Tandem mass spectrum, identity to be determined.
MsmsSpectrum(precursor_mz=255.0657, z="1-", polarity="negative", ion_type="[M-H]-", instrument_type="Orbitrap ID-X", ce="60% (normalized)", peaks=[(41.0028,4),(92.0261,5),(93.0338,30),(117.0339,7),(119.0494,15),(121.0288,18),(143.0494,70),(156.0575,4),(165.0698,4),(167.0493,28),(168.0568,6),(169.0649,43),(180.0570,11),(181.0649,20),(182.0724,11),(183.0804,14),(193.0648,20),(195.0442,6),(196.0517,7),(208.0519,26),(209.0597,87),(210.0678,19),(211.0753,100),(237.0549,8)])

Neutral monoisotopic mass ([M-H]-): 255.0657 + 1.0073 = 256.0730 Da
Tolerance 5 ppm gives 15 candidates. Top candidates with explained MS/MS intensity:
C15H12O4 -2.3 ppm, 100%
C6H14FN4O4P -2.7 ppm, 100%
C7H14ClFN4O3 -3.4 ppm, 90%
Tied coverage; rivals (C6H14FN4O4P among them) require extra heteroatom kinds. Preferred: C15H12O4, -2.3 ppm, RDBE 10.
Fragment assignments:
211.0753 C14H11O2-, loss of carbon dioxide (CO2)
210.0678 C14H10O2-, loss of CHO2
209.0597 C14H9O2-, loss of formic acid (or H2O + CO) (CH2O2)
208.0519 C14H8O2-, loss of CH3O2
193.0648 C14H9O-, loss of CH2O3
181.0649 C13H9O-, loss of C2H2O3
93.0338 C6H5O-, loss of C9H6O3
Substructures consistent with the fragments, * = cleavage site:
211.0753 *c1c(O)cccc1CC(*)c1ccc(O)cc1
210.0678 *c1c(O)cccc1CC(*)c1ccc(O)cc1
209.0597 *c1c(O)cccc1CC(*)c1ccc(O)cc1
93.0338 *c1ccc(O)cc1
The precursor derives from Hydrangenol (C15H12O4), SMILES O=C1OC(c2ccc(O)cc2)Cc2cccc(O)c21.
Predicted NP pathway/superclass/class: Shikimates and Phenylpropanoids > Coumarins
Family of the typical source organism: Hydrangeaceae
